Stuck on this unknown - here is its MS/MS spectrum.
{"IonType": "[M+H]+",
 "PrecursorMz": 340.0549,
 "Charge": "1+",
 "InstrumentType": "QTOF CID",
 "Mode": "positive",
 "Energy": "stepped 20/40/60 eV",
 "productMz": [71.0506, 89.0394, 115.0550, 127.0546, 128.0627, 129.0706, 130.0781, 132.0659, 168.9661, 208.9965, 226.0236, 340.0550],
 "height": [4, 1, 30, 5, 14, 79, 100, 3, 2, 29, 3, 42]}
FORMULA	C15H18BrNO3
GROUPS	amide, alcohol, benzene ring, aryl bromide
SMILES	O=C(NC1CC(c2ccc(Br)cc2)C1)C1(O)CCOC1
